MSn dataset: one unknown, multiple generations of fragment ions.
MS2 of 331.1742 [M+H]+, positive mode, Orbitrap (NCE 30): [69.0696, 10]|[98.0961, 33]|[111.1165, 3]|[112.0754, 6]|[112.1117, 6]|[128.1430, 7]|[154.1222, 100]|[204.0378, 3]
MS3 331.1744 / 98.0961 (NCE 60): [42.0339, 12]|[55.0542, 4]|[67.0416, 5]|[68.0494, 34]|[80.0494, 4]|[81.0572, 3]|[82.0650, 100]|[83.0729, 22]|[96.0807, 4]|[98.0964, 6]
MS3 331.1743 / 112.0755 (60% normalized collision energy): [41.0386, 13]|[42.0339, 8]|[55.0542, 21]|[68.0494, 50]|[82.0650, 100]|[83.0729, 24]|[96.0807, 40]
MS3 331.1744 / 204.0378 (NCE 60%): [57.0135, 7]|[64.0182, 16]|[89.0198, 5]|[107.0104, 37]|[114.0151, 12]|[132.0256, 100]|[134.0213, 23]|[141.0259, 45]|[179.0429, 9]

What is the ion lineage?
C15H22F3N4O+, minus C9H10F3N3O gives C6H12N+
C15H22F3N4O+, minus C9H12F3N3 gives C6H10NO+
C15H22F3N4O+, minus C8H17N gives C7H5F3N3O+
- Which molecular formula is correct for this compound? C15H21F3N4O
- 2D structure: CC1CCN(C(=O)NCc2nccc(C(F)(F)F)n2)CC1(C)C
